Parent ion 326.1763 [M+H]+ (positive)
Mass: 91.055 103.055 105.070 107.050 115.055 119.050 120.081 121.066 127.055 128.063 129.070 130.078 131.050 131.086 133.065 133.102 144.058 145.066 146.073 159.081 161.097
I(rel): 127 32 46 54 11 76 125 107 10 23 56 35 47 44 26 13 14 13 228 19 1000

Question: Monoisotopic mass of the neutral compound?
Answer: 325.1678
Question: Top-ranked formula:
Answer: C20H23NO3
Question: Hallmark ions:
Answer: 121.066 = methoxybenzyl; 120.081 = phenylalanine immonium; 107.050 = hydroxybenzyl; 91.055 = benzyl/tropylium
Question: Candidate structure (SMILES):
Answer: COc1ccc2c(c1)CC(NC(Cc1ccccc1)C(=O)O)CC2
Question: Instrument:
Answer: Bruker timsTOF Pro 2
Question: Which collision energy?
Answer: 40 eV
